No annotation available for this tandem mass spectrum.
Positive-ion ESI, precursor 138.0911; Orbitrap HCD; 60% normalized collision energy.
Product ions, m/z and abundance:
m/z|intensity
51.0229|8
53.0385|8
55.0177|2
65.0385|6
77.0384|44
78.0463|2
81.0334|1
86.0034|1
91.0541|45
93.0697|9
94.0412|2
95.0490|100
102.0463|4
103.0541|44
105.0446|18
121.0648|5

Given [M+H]+, one obtains M = 138.0911 - 1.0073 = 137.0838 Da.
Note: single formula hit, C8H11NO, err -1.8 ppm, RDBE 4 (window 5 ppm).
Main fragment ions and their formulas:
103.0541 C8H7+, loss of H5NO
95.0490 C6H7O+, loss of C2H5N
93.0697 C7H9+, loss of CH3NO
91.0541 C7H7+, loss of CH5NO; benzyl/tropylium
77.0384 C6H5+, loss of C2H7NO; phenyl
Suggested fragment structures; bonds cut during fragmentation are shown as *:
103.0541 *CCc1cccc(*)c1
95.0490 *c1cccc(O)c1
93.0697 *Cc1cccc(*)c1
91.0541 *Cc1cccc(*)c1
Final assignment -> m-Tyramine, C8H11NO, NCCc1cccc(O)c1
Compound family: Benzene and substituted derivatives / Phenethylamines
